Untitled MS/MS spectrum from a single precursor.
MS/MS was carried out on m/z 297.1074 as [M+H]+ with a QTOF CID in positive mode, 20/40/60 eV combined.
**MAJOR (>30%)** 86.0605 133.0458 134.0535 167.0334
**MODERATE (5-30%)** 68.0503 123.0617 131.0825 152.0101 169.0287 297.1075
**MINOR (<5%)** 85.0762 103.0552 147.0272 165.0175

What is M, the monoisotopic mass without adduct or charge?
296.0995
Formula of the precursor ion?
C14H18FN2O2S+
Main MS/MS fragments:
167.0334 C9H8FS+, 152.0101 C8H5FS+, 134.0535 C9H7F+, 133.0458 C9H6F+, 131.0825 C5H11N2O2+, 123.0617 C8H8F+, 86.0605 C4H8NO+, 68.0503 C4H6N+
Which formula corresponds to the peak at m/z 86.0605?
C4H8NO+
Precursor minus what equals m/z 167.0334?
C5H10N2O2
Suggest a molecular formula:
C14H17FN2O2S
RDBE:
7
What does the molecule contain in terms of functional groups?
amide; alcohol; secondary amine; thioether; benzene ring; pyrrolidine; aryl fluoride
Proposed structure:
O=C(NC1CCSc2c(F)cccc21)C1CC(O)CN1
